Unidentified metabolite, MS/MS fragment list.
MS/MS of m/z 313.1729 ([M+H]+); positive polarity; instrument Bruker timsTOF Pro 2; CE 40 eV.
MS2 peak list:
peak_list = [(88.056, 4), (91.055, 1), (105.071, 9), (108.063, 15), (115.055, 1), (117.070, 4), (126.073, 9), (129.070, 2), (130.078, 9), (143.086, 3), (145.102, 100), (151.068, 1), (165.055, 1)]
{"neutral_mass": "312.1649", "precursor_ion": "C16H23F2N2O2+", "formula": "C16H22F2N2O2", "smiles": "N(C(=O)N(CCO)CC(F)F)C1CCCc2ccc(C)cc21"}
